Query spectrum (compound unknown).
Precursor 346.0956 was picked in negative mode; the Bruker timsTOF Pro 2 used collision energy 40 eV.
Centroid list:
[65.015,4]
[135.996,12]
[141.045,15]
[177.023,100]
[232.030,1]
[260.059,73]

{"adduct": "[M-H]-", "neutral_mass": "347.1037", "precursor_ion": "C17H17ClN3O3-", "formula": "C17H18ClN3O3", "groups": "carboxylic acid, amide, benzene ring, pyrazole, aryl chloride", "smiles": "CC(CN(C(=O)c1cc(-c2ccccc2Cl)[nH]n1)C1CC1)C(=O)O"}
